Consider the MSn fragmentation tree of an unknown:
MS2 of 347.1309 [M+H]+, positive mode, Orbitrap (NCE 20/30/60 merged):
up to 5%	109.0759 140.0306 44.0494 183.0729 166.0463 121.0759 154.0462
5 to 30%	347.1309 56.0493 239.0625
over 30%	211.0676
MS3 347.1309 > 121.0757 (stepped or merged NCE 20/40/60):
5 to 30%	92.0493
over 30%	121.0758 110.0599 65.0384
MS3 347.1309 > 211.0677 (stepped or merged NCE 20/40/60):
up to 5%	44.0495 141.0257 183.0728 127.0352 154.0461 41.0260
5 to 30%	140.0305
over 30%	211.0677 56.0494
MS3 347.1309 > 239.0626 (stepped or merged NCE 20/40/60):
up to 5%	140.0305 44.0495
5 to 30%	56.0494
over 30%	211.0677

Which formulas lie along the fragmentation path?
C17H17F2N4O2+ -(C10H8F2N2O2)-> C7H9N2+
C17H17F2N4O2+ -(C7H8N2O)-> C10H9F2N2O+
C17H17F2N4O2+ -(C6H8N2)-> C11H9F2N2O2+
{"formula": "C17H16F2N4O2", "smiles": "c1(F)ccc(N2CCN(CC(=O)Nc3cc(C)ccn3)C2=O)cc1F"}
